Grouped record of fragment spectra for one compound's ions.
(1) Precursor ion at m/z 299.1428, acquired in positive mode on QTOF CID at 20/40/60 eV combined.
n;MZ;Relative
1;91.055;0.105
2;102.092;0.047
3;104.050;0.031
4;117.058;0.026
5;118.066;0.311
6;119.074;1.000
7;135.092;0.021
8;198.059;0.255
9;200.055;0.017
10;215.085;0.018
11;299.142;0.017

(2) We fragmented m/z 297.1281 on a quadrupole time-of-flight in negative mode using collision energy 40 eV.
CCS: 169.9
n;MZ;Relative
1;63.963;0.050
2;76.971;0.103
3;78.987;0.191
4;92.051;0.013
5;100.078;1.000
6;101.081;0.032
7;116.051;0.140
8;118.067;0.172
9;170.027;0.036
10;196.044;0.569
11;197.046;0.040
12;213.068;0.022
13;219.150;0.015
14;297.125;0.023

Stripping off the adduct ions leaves 298.1355 from 299.1428 as [M+H]+; 298.1354 from 297.1281 as [M-H]-.
{"formula": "C14H22N2O3S", "fragments": "from the [M+H]+ precursor, 198.059 C9H12NO2S+, 119.074 C8H9N+, 118.066 C8H8N+, 102.092 C5H12NO+, 91.055 C7H7+", "smiles": "CCC(C)C(=O)NC(C)c1ccccc1NS(C)(=O)=O"}
